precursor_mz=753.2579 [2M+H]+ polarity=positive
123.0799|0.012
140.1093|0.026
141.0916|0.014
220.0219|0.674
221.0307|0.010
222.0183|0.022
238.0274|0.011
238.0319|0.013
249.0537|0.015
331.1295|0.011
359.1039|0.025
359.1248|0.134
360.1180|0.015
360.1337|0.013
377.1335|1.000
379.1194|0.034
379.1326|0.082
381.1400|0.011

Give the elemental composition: C19H21FN2O3S
Functional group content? carboxylic acid; amide; benzene ring; piperidine; thiazole; aryl fluoride
Connectivity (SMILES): O=C(O)CCC1CCCCN1C(=O)c1csc(Cc2ccccc2F)n1
Q: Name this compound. 3-(1-{2-[(2-fluorophenyl)methyl]-1,3-thiazole-4-carbonyl}piperidin-2-yl)propanoic acid
Which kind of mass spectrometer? Bruker timsTOF Pro 2
Energy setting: stepped 20/40/60 eV
Collision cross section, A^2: 261.4
